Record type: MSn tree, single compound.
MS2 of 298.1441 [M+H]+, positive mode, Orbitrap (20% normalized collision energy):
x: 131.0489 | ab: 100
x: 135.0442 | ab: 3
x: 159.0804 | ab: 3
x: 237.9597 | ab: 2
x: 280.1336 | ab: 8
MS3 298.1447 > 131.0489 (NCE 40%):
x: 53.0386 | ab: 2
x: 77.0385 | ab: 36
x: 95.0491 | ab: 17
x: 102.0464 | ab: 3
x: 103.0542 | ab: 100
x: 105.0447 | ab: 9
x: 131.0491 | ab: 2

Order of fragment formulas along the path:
C18H20NO3+ -(C9H13NO2)-> C9H7O+
What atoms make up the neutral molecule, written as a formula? C18H19NO3. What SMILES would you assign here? COc1ccc(C(O)CNC(=O)C=Cc2ccccc2)cc1. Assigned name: (-)-aegeline.
